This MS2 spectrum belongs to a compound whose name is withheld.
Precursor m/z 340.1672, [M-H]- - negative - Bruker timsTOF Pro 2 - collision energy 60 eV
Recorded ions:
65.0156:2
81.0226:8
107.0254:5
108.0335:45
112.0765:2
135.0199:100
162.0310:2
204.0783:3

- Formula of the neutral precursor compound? C19H23N3O3
- Compound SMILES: CC(O)C1CCN(C(=O)Nc2ccnc(OCc3ccccc3)c2)C1
- Substance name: N-[2-(benzyloxy)pyridin-4-yl]-3-(1-hydroxyethyl)pyrrolidine-1-carboxamide
